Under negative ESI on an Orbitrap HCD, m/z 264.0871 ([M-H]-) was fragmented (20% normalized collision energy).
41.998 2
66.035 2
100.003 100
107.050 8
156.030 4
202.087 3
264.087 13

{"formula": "C13H15NO5", "rdbe": "7", "smiles": "O=C(O)C1C(O)CCN1C(=O)OCc1ccccc1"}
